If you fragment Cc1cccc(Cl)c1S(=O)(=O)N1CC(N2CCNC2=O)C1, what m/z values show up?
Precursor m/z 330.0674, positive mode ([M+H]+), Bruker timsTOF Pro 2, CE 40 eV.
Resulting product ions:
- INTENSE (30-100%): 125.0158 [C7H6Cl+] / 99.0561 [C4H7N2O+]
- MODERATE (5-30%): 113.0717 [C5H9N2O+] / 125.0716 [C6H9N2O+] / 188.9778 [C7H6ClO2S+] / 141.0897 / 87.0563 [C3H7N2O+]
- FAINT (0-5%): 80.0502 [C5H6N+]
